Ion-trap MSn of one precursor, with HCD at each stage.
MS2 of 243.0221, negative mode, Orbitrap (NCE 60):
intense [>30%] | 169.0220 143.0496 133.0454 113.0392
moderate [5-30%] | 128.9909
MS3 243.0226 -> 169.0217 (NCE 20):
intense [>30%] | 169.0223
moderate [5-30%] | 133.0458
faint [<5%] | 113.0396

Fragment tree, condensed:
C11H9ClFO3- -(C2H2O3)-> C9H7ClF-
1. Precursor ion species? [M-H]-
2. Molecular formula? C11H10ClFO3
3. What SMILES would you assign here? c1cc(C2OCCC2C(=O)O)cc(F)c1Cl
